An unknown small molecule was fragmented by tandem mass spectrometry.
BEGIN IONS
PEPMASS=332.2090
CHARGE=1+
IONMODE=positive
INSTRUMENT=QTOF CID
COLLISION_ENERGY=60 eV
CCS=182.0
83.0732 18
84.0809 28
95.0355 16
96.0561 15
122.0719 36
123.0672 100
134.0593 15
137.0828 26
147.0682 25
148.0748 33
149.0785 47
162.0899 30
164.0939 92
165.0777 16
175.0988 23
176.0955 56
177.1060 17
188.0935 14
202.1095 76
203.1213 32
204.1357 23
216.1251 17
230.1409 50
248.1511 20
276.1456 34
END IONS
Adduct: [M+H]+
Neutral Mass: 331.2008
Precursor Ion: C17H26N5O2+
Fragments: 230.1409 C12H16N5+, 202.1095 C10H12N5+, 164.0939 C7H10N5+
Diagnostic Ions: 84.0809 = tetrahydropyridinium (piperidine type)
Formula: C17H25N5O2
Rdbe: 8
Groups: ester; aniline nitrogen; piperidine; pyrimidine
Smiles: O(C(=O)C1CCCCN1c1cc(CC)nc2ncnn12)C(C)(C)C
Name: tert-butyl 1-{5-ethyl-[1,2,4]triazolo[1,5-a]pyrimidin-7-yl}piperidine-2-carboxylate
